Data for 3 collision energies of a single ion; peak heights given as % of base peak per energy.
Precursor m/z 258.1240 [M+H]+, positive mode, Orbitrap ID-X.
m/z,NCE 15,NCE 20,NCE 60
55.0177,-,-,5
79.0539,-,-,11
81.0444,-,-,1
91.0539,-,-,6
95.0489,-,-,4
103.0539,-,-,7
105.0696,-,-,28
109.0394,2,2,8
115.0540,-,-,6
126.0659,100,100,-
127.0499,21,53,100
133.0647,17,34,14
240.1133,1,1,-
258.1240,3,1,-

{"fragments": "133.0647 C9H9O+; 126.0659 C5H8N3O+; 105.0696 C8H9+; 79.0539 C6H7+", "formula": "C14H15N3O2", "smiles": "Cn1cnc(C(=O)NC2c3ccccc3CC2O)c1"}
